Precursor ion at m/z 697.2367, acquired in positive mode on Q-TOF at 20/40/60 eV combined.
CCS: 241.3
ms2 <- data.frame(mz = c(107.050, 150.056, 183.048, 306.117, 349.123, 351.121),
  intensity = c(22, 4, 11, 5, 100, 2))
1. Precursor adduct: [2M+H]+
2. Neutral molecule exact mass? 348.1144
3. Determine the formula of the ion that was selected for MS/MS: C34H41N4O8S2+
4. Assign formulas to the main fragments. 183.048 C9H11O2S+, 150.056 C8H8NO2+, 107.050 C7H7O+
5. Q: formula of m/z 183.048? C9H11O2S+
6. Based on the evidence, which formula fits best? C17H20N2O4S
7. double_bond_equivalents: 9
8. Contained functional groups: amide, sulfone, benzene ring
9. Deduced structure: CCS(=O)(=O)c1ccc(CNC(=O)c2coc(CC3CC3)n2)cc1
